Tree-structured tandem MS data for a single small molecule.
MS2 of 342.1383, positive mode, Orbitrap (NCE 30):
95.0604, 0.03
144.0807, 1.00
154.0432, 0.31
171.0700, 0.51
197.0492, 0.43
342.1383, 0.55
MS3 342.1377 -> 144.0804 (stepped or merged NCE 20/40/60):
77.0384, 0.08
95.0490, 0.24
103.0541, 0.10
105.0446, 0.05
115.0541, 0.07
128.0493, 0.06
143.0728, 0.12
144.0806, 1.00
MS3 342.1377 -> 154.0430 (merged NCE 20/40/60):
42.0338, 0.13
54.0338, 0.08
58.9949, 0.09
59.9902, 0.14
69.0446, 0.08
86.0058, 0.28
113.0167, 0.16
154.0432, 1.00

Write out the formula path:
C17H20N5OS+ -(C7H10N4OS)-> C10H10N+
C17H20N5OS+ -(C11H12N2O)-> C6H8N3S+
State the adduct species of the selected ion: [M+H]+. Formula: C17H19N5OS. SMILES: Cc1nnc(N2CC(NC(=O)Cc3cn(C)c4ccccc34)C2)s1.
